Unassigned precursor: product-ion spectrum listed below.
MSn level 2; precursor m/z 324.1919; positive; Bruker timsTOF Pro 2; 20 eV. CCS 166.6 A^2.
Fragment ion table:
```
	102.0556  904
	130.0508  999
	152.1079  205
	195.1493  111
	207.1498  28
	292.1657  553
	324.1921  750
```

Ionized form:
[M+H]+
Fragment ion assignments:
292.1657 C15H22N3O3+, 130.0508 C5H8NO3+, 102.0556 C4H8NO2+
Based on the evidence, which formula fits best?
C16H25N3O4
Number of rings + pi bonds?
6
SMILES:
COC(=O)N(C)CC(=O)N1CCC2C(CCC(=O)N2C2CC2)C1
